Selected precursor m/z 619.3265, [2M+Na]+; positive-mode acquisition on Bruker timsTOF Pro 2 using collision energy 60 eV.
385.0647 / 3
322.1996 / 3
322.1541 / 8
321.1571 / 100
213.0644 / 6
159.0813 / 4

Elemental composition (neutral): C18H22N2O2. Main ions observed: 321.1571 C18H22N2NaO2+. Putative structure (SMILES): C1(CNC(=O)c2cc(C)cc3c(C)ccnc23)CCCC1O.
